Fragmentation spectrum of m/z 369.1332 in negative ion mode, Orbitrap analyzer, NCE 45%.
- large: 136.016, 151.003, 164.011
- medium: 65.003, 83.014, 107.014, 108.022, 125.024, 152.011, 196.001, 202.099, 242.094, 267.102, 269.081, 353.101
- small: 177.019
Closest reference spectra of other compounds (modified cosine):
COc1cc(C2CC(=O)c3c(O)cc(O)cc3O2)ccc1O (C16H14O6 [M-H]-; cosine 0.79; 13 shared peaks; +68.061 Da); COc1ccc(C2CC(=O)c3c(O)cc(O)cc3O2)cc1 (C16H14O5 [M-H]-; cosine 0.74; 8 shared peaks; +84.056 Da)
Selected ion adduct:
[M-H]-
Chemical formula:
C21H22O6
Product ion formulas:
269.081 C16H13O4-; 267.102 C17H15O3-; 202.099 C13H14O2-; 164.011 C8H4O4-; 151.003 C7H3O4-; 136.016 C7H4O3-; 125.024 C6H5O3-; 107.014 C6H3O2-
Biosynthetic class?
Shikimates and Phenylpropanoids; Isoflavonoids
Q: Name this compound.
5'-Prenylhomoeriodictyol
Give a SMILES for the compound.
COc1cc(C2CC(=O)c3c(O)cc(O)cc3O2)cc(CC=C(C)C)c1O
From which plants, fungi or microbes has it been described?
Erythrina abyssinica, Erythrina mildbraedii, Erythrina berteroana
